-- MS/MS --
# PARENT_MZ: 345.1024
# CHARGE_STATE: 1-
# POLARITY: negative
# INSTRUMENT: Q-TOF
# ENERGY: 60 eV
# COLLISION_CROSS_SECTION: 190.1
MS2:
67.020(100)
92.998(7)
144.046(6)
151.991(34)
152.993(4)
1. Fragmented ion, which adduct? [M-H]-
2. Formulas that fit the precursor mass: C18H19ClN2O3 (+3.6 ppm), C10H23ClN4O5S (+5.5 ppm), C11H16ClFN8O2 (+8.1 ppm); 90 CHNOPSFCl formulas within 10 ppm
3. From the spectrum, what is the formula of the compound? C18H19ClN2O3
4. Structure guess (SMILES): O=C(Nc1ccc(Cl)c(C(=O)NC2CCCCC2)c1)c1ccco1
